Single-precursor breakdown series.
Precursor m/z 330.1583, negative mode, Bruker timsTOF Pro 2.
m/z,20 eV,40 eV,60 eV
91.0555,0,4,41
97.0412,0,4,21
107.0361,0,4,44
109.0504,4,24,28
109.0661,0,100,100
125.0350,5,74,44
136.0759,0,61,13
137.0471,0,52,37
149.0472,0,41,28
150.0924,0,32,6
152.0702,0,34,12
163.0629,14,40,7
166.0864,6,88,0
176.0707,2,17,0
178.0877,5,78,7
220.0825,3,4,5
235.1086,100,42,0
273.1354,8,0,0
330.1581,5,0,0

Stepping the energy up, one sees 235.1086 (C12H15N2O3-) lose its lead to 109.0661 (C7H9O-).
Ion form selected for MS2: [M-H]-
Major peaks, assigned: 235.1086 C12H15N2O3-, 178.0877 C10H12NO2-, 176.0707 C10H10NO2-, 166.0864 C9H12NO2-, 163.0629 C7H7N4O-, 152.0702 C8H10NO2-, 150.0924 C9H12NO-, 149.0472 C6H5N4O-
Candidate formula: C16H21N5O3
Structure, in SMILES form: CCCc1occc1C(=O)N1Cc2nnc(C)n2CC1C(=O)NC
